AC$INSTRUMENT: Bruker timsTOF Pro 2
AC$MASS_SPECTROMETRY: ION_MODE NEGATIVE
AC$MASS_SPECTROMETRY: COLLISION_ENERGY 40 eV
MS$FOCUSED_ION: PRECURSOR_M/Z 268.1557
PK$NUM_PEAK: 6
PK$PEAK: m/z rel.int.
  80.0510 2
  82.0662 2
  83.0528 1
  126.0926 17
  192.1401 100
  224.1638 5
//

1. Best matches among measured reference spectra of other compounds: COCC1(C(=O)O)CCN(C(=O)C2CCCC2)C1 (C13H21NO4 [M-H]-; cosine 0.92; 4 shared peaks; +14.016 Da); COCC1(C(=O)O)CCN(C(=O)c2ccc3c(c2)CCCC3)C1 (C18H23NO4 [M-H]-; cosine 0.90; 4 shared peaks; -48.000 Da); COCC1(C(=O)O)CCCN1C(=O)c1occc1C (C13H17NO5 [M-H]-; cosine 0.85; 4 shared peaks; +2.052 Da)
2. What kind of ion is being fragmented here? [M-H]-
3. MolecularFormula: C14H23NO4
4. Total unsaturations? 4
5. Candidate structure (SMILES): COCC1(C(=O)O)CCN(C(=O)C2(C)CCCC2)C1
